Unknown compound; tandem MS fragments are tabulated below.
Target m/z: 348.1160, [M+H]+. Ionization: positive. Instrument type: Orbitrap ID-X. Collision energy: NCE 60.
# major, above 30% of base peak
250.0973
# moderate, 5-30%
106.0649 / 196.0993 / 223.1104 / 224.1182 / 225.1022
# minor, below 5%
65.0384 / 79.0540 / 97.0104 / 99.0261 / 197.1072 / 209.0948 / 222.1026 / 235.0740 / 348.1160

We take [M+H]+, so the intact neutral weighs 348.1160 - 1.0073 = 347.1087 Da.
Neutral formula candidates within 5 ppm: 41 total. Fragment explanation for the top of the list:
C10H15F2N9OS -0.3 ppm, 100%
C20H17N3OS -1.5 ppm, 100%
C12H19ClFN7S -2.3 ppm, 100%
C17H18FN3O2S -4.8 ppm, 100%
While C20H17N3OS and C10H15F2N9OS explain an equal share of the peaks, the assignment goes to C20H17N3OS (-1.5 ppm, RDBE 14).
Product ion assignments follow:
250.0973 C15H12N3O+, loss of C5H6S
224.1182 C14H14N3+, loss of C6H4OS
223.1104 C14H13N3+, loss of C6H5OS
106.0649 C7H8N+, loss of C13H10N2OS
99.0261 C5H7S+, loss of C15H11N3O
79.0540 C6H7+, loss of C14H11N3OS
Pieces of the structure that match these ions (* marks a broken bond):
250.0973 *C(=O)Nc1ccc(-c2nc3ccc(C)cc3[nH]2)cc1
224.1182 *Nc1ccc(-c2nc3ccc(C)cc3[nH]2)cc1
223.1104 *Nc1ccc(-c2nc3ccc(C)cc3[nH]2)cc1
99.0261 *Cc1cccs1
Identified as c1cc2nc(-c3ccc(NC(=O)Cc4cccs4)cc3)[nH]c2cc1C (molecular formula C20H17N3OS).
